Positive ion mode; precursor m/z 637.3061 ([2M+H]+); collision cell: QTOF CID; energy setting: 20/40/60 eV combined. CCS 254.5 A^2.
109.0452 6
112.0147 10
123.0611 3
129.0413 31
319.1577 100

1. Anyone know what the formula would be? C16H19FN4O2
2. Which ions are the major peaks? 129.0413 C3H5N4O2+; 112.0147 C3H2N3O2+; 109.0452 C7H6F+
3. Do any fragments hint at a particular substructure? 109.0452 = fluorobenzyl
4. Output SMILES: [nH]1[nH]c(C(=O)NCC2(c3cccc(F)c3)CCCCC2)nc1=O
